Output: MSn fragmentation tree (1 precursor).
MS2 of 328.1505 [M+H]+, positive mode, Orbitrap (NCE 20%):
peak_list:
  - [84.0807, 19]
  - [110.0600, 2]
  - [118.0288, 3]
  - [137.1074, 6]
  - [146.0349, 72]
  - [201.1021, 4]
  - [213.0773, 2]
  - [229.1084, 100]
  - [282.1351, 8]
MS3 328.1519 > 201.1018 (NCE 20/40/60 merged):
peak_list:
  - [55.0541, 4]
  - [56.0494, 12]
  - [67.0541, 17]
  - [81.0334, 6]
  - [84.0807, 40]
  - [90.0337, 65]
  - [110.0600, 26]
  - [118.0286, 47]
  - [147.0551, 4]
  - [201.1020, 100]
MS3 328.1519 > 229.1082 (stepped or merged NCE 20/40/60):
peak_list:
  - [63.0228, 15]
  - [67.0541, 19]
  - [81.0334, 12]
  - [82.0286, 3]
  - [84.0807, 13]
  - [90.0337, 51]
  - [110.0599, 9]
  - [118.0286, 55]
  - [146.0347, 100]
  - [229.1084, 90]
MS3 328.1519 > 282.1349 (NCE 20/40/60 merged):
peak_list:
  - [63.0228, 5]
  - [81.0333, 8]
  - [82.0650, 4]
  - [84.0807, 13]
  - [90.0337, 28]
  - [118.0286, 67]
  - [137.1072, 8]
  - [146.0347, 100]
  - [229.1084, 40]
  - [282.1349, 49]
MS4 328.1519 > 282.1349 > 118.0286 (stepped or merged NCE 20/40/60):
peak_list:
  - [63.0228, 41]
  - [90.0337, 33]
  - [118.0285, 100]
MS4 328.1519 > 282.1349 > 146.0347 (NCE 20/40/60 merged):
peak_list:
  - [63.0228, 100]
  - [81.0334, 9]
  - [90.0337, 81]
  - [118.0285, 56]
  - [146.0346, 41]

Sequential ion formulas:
C15H18N7O2+ -(C3H5N3O)-> C12H13N4O+
C15H18N7O2+ -(H2N2O)-> C15H16N5O+ -(C8H12N2)-> C7H4N3O+
{"formula": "C15H17N7O2", "smiles": "O=C(c1ccc2n[nH]nc2c1)N1CCCC(n2cc(CO)nn2)C1"}
